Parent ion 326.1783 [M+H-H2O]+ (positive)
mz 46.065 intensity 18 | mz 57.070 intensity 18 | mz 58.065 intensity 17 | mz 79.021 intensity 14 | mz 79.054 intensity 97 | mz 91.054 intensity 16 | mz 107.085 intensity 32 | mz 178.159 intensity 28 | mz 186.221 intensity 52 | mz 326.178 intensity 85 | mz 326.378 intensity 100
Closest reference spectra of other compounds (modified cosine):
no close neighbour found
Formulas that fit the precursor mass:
C17H29NO4S (-0.4 ppm), C14H27F2NO6 (+2.8 ppm), C17H27ClFN3O (-3.1 ppm), C10H26FN7O3S (+4.1 ppm); 17 CHNOPSFCl formulas within 5 ppm
Anyone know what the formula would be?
C17H29NO4S
Fragment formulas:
178.159 C12H20N+, 107.085 C8H11+, 79.054 C6H7+, 58.065 C3H8N+, 57.070 C4H9+
m/z 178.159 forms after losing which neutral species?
C5H8O3S
Diagnostic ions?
57.070 = butyl cation
Which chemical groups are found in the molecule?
amide, sulfone, morpholine
Q: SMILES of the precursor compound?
CC(C)S(=O)(=O)CC(=O)N1CC(C)(C)OC2(CC3CCC2C3)C1
Which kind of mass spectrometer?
Orbitrap ID-X
Collision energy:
merged NCE 20/45/60
